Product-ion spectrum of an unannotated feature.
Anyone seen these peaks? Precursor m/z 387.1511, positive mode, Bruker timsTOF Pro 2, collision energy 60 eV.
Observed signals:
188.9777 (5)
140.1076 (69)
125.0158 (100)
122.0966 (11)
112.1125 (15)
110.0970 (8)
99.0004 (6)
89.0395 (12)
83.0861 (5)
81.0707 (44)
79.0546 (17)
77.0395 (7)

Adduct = [M+H]+
Formula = C18H27ClN2O3S
Groups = tertiary amine, sulfonamide, benzene ring, morpholine, aryl chloride
Name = {[9-(2-chloro-6-methylbenzenesulfonyl)-6-oxa-9-azaspiro[4.5]decan-8-yl]methyl}dimethylamine
Smiles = Cc1cccc(Cl)c1S(=O)(=O)N1CC2(CCCC2)OCC1CN(C)C
